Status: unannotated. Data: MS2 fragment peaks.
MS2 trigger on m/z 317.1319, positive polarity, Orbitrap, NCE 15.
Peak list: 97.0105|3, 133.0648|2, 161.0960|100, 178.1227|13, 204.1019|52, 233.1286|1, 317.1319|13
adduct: [M+H]+
formula: C17H20N2O2S
smiles: CC(Cc1ccc2c(c1)CCO2)NC(=O)NCc1cccs1
